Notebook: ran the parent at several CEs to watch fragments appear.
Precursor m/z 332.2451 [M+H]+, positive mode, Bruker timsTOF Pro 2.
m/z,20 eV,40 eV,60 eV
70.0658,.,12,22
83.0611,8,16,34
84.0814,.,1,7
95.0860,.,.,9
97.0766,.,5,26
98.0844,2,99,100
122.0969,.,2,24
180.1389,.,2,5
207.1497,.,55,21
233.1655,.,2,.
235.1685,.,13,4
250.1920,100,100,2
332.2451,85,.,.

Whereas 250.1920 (C14H24N3O+) is the most intense fragment under gentle conditions, 98.0844 (C5H10N2+) prevails under harsh ones.
FORMULA	C18H29N5O
SMILES	CN1CCN(CCCC2(C#N)CCOCC2)CC1c1nccn1C
NAME	4-{3-[4-methyl-3-(1-methyl-1H-imidazol-2-yl)piperazin-1-yl]propyl}oxane-4-carbonitrile
